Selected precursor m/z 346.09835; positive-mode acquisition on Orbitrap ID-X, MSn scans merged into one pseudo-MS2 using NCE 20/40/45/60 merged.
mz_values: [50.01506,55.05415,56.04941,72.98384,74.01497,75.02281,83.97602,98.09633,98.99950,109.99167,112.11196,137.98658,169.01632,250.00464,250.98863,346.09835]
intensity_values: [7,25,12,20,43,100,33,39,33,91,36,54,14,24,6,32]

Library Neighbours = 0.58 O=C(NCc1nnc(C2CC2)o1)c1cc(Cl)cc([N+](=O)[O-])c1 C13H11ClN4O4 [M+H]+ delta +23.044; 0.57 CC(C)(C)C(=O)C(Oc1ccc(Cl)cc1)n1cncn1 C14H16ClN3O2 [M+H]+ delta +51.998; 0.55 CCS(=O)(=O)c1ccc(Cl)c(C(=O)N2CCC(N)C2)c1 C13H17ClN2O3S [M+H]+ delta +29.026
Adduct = [M+H]+
Candidate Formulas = C14H20ClN3O3S (-0.9 ppm), C10H18F3N5OS2 (+1.7 ppm), C9H17F2N5O5S (-2.2 ppm), C15H12F5N3O (+3.0 ppm), C17H13F2N3O3 (-4.1 ppm); 44 CHNOPSFCl formulas within 5 ppm
Formula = C14H20ClN3O3S
Fragments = 137.98658 C7H3ClO+, 109.99167 C6H3Cl+, 75.02281 C6H3+
Class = Benzenesulfonamides
Smiles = CC1CCCC(C)N1NC(=O)c1ccc(Cl)c(S(N)(=O)=O)c1
Name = clopamide
